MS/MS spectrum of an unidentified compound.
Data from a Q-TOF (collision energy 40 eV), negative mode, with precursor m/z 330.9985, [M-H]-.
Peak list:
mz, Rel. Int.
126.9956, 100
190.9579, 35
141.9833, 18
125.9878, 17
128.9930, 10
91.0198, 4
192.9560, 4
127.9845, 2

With [M-H]- as the ion type, we get M = 330.9985 + 1.0073 = 332.0058.
Elemental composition C12H13ClN2O3S2 (+0.5 ppm, RDBE 7), picked from 120 formulas within 10 ppm.
Fragment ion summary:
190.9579 C6H4ClO3S-, loss of C6H8N2S
126.9956 C6H4ClO-, loss of C6H8N2O2S2
125.9878 C6H3ClO-, loss of C6H9N2O2S2
91.0198 C6H3O-, loss of C6H9ClN2O2S2
Parts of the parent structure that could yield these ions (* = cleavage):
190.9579 *S(=O)(=O)c1cccc(Cl)c1O
126.9956 *c1cccc(Cl)c1O
125.9878 *c1cccc(Cl)c1O
91.0198 *c1cccc(*)c1O
Result: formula C12H13ClN2O3S2, SMILES Cc1ncsc1CN(C)S(=O)(=O)c1cccc(Cl)c1O
